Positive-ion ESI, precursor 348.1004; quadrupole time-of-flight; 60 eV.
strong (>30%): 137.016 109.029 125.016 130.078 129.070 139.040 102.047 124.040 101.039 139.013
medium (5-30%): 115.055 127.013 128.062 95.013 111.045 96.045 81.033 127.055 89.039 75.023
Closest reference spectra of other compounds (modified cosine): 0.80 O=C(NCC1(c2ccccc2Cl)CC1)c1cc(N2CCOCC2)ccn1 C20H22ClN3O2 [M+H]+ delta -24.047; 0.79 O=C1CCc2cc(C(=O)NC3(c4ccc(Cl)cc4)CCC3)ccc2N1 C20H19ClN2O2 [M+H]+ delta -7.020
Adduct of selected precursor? [M+H]+
Which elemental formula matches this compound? C18H18ClNO4
Precursor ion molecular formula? C18H19ClNO4+
Main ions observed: 139.040 C7H7O3+; 137.016 C8H6Cl+; 130.078 C10H10+; 129.070 C10H9+; 125.016 C7H6Cl+; 124.040 C6H6NO2+; 109.029 C6H5O2+; 102.047 C8H6+
Structure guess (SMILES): COC(=O)Cc1occc1C(=O)NC1(c2ccc(Cl)cc2)CCC1
